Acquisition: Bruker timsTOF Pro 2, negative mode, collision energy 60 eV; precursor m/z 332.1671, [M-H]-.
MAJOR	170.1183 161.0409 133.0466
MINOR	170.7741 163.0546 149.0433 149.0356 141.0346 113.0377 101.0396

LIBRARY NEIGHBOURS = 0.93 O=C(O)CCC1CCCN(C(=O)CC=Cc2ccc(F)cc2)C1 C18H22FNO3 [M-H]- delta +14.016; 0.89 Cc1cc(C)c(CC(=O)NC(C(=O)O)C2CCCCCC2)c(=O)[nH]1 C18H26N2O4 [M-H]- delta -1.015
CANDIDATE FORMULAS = C12H24FN7OS (-1.0 ppm), C19H24FNO3 (+1.1 ppm), C14H24F5NO2 (+5.0 ppm), C13H26F3NO5 (-5.8 ppm); 29 CHNOPSFCl formulas within 10 ppm
FORMULA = C19H24FNO3
FRAGMENTS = 170.1183 C9H16NO2-; 161.0409 C10H6FO-; 133.0466 C9H6F-
RDBE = 8
SMILES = CC(C)(C(=O)O)C1CCCN(C(=O)C2CCc3cc(F)ccc32)C1
